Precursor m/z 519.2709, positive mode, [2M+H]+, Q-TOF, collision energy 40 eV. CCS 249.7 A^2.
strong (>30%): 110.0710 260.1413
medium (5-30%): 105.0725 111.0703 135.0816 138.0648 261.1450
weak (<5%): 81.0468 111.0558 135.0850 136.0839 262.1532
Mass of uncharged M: 259.1321
Neutral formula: C14H17N3O2
Assign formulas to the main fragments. 260.1413 C14H18N3O2+, 138.0648 C6H8N3O+, 135.0816 C9H11O+, 110.0710 C5H8N3+
Write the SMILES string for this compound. Cc1cc(C)cc(OCC(=O)Nc2c[nH]nc2C)c1
